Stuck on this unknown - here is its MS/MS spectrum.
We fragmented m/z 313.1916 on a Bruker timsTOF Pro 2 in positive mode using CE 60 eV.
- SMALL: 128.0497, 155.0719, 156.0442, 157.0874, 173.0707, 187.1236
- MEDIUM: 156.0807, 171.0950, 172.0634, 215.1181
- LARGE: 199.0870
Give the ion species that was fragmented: [M+H]+. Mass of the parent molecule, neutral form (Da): 312.1838. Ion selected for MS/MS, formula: C19H25N2O2+. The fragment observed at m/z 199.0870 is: C12H11N2O+. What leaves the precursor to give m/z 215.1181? C6H10O. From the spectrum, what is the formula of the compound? C19H24N2O2. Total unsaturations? 9. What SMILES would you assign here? CC(C)c1cc(C(=O)NC2(C)CCOCC2)c2ccccc2n1.
